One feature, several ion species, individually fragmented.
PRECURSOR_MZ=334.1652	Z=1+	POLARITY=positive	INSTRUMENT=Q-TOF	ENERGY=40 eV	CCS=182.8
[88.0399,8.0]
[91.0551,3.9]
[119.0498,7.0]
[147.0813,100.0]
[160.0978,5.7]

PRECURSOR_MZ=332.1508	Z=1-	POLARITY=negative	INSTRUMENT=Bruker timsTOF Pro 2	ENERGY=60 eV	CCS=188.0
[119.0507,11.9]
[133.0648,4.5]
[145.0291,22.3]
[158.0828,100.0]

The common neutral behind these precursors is 333.1579 from 334.1652 as [M+H]+, 333.1581 from 332.1508 as [M-H]-.
formula	C18H23NO5
fragments	from the [M+H]+ precursor, 160.0978 C7H14NO3+; 147.0813 C10H11O+; 119.0498 C8H7O+; 91.0551 C7H7+; 88.0399 C3H6NO2+
smiles	C1COc2ccc(CC(=O)N(CC(=O)O)C3CCOCC3)cc2C1
name	2-[2-(3,4-dihydro-2H-1-benzopyran-6-yl)-N-(oxan-4-yl)acetamido]acetic acid
